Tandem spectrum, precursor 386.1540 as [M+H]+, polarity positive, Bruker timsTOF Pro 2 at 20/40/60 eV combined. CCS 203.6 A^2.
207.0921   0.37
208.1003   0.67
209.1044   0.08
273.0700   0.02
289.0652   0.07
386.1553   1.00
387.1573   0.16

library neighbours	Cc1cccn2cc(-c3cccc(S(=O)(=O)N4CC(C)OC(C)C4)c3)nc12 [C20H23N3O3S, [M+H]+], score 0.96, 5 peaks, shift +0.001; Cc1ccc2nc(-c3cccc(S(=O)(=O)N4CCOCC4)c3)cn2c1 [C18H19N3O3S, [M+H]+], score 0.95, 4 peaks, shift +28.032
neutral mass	385.1460
formula	C20H23N3O3S
precursor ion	C20H24N3O3S+
fragments	207.0921 C14H11N2+
smiles	Cc1ccn2cc(-c3cccc(S(=O)(=O)N4CC(C)OC(C)C4)c3)nc2c1
